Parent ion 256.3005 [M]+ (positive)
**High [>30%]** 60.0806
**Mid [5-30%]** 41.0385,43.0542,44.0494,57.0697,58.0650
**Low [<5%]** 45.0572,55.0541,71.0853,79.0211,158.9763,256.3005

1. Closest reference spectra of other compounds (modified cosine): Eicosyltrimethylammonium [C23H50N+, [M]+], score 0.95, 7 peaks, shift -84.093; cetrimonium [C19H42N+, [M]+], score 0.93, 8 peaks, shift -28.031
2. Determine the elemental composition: C17H38N+
3. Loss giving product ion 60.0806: C14H28
4. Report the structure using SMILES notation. CCCCCCCCCCCCCC[N+](C)(C)C
5. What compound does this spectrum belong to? Trimethyltetradecylammonium
6. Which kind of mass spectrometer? Orbitrap ID-X
7. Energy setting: NCE 60%
